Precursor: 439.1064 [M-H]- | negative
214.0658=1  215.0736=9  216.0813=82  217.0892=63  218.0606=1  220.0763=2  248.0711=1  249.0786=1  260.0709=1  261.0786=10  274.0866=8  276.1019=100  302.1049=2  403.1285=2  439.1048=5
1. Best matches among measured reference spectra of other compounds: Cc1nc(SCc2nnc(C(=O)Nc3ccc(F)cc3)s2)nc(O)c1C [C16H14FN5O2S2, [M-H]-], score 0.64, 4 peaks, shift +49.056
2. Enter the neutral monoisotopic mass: 440.1139
3. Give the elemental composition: C23H21ClN2O5
4. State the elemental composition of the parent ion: C23H20ClN2O5-
5. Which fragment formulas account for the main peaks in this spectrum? 274.0866 C18H12NO2-, 217.0892 C16H11N-, 216.0813 C16H10N-, 215.0736 C16H9N-
6. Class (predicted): Alkaloids and derivatives / Harmala alkaloids
7. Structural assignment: COC(=O)c1ccc(C2c3[nH]c4ccccc4c3CC(C(=O)OC)N2C(=O)CCl)cc1
8. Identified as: RSL3
9. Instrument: Orbitrap ID-X, MSn scans merged into one pseudo-MS2
10. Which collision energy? stepped or merged NCE 20/30/40/60
